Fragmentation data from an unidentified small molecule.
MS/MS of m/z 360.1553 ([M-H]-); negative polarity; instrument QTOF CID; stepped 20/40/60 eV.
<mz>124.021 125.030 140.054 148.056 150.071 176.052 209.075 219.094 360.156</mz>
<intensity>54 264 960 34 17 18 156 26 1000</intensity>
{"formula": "C19H24FN3OS", "smiles": "c1(F)ccc2c(c1)CCN(C(=O)NC(C)c1nc(C(C)(C)C)cs1)C2"}
